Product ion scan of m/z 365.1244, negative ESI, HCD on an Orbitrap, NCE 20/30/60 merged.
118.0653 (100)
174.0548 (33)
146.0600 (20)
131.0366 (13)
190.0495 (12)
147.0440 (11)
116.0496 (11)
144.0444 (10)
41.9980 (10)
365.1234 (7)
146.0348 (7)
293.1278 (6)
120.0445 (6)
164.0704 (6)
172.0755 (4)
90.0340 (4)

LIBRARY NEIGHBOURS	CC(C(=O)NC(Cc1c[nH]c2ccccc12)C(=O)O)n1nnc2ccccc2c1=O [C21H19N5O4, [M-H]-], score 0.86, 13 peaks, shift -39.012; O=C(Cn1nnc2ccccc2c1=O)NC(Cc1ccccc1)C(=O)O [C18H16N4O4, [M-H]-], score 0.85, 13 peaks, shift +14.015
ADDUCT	[M-H]-
FORMULA	C19H18N4O4
FRAGMENTS	146.0600 C9H8NO-; 146.0348 C7H4N3O-; 144.0444 C9H6NO-; 118.0653 C8H8N-; 116.0496 C8H6N-; 41.9980 CNO-
GROUPS	carboxylic acid; amide; benzene ring
SMILES	CC(C(=O)NC(Cc1ccccc1)C(=O)O)n1nnc2ccccc2c1=O
